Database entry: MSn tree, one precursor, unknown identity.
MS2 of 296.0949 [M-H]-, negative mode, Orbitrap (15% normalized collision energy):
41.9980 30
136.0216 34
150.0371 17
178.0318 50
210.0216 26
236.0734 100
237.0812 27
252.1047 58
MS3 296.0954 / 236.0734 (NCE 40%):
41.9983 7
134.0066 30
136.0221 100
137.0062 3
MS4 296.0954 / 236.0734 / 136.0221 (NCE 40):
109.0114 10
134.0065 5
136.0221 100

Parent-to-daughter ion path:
C14H18NO4S-, minus C2H4O2 gives C12H14NO2S-, minus C5H8O2 gives C7H6NS-
Identify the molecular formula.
C14H19NO4S
What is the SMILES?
CSc1ccc(C(NC(=O)OC(C)(C)C)C(=O)O)cc1
